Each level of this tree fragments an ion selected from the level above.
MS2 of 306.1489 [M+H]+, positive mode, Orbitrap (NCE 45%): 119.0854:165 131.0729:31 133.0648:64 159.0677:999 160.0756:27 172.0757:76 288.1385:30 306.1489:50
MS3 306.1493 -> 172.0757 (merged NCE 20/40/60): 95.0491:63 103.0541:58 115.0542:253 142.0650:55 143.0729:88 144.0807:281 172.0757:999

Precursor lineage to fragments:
C20H20NO2+ -(C9H10O)-> C11H10NO+
1. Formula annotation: C20H19NO2
2. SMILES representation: Cc1ccc2cccc(OCC(=O)c3ccc(C)c(C)c3)c2n1
